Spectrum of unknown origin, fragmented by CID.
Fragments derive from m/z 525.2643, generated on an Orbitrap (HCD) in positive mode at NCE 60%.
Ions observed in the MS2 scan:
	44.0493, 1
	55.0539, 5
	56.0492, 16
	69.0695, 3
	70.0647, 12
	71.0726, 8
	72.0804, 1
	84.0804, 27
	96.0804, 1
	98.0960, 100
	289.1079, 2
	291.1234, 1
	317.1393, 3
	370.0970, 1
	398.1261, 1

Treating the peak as [M+H]+ leaves a neutral of 525.2643 - 1.0073 = 524.2570 Da.
148 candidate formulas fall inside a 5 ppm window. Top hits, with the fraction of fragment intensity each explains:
C21H35F3N6O6 0.0 ppm, 100%
C27H36N6O3S +0.1 ppm, 100%
C25H30F2N10O -0.4 ppm, 100%
C35H32N4O -1.1 ppm, 100%
C30H32F4N4 +1.4 ppm, 100%
NOTE: C27H36N6O3S and C35H32N4O tie on coverage -> reporting C27H36N6O3S (+0.1 ppm, RDBE 13)
Proposed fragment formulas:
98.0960 C6H12N+, loss of C21H25N5O3S
84.0804 C5H10N+, loss of C22H27N5O3S
71.0726 C4H9N+, loss of C23H28N5O3S
70.0647 C4H8N+, loss of C23H29N5O3S; pyrrolinium (proline/pyrrolidine immonium)
56.0492 C3H6N+, loss of C24H31N5O3S
55.0539 C4H7+, loss of C23H30N6O3S
Parts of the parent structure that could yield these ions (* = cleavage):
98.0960 *CCN1CCCC1
84.0804 *CN1CCCC1
70.0647 *N1CCCC1
55.0539 *C(C)(C)C
The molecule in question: Fedratinib (C27H36N6O3S), SMILES Cc1cnc(Nc2ccc(OCCN3CCCC3)cc2)nc1Nc1cccc(S(=O)(=O)NC(C)(C)C)c1.
Superclass/class: Benzene and substituted derivatives / Benzenesulfonamides
